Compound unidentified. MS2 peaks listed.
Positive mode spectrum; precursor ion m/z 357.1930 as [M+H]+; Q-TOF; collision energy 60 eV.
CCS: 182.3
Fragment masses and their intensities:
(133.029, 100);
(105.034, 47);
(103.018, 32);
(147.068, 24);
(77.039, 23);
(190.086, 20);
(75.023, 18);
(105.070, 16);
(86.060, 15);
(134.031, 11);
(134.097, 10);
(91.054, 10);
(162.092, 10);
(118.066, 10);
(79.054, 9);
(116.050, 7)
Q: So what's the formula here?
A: C19H24N4O3
Q: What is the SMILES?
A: CCN(C)C(=O)c1cccc(C(=O)N2CCC(c3nc(C)no3)CC2)c1
Q: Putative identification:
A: N-ethyl-N-methyl-3-[4-(3-methyl-1,2,4-oxadiazol-5-yl)piperidine-1-carbonyl]benzamide
